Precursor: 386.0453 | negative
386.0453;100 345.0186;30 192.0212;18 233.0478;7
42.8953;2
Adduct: [M-H]-
Candidate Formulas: C13H9F4N7OS (+0.1 ppm), C19H15Cl2N3O2 (-4.0 ppm), C10H15F6N3O2S2 (+4.1 ppm), C16H18ClNO6S (-4.5 ppm); 95 CHNOPSFCl formulas within 5 ppm
Formula: C19H15Cl2N3O2
Fragments: 233.0478 C12H10ClN2O-
Smiles: c1(NC(=O)C(=CNc2ccc(Cl)cc2)c2cc(C)no2)ccc(Cl)cc1
Name: CCMI
Instrument: Orbitrap ID-X
Collision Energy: NCE 20
